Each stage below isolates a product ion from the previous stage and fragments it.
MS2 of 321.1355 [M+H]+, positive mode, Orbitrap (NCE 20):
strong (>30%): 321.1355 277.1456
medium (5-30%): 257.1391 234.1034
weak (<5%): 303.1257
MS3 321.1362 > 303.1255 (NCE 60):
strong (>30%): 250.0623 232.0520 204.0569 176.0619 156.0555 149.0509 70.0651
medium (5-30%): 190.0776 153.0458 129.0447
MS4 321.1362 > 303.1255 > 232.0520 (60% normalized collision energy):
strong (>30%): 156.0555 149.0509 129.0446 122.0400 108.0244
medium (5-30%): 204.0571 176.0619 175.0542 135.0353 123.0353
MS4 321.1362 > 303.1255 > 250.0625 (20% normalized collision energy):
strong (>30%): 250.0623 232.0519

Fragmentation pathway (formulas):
C15H18FN4O3+ -(H2O)-> C15H16FN4O2+ -(C4H9N)-> C11H7FN3O2+
C15H18FN4O3+ -(H2O)-> C15H16FN4O2+ -(CH8FN)-> C14H8N3O2+
FORMULA	C15H17FN4O3
CLASS	Diazanaphthalenes / Naphthyridines
SMILES	CCn1cc(C(=O)O)c(=O)c2cc(F)c(N3CCNCC3)nc21
NAME	enoxacin
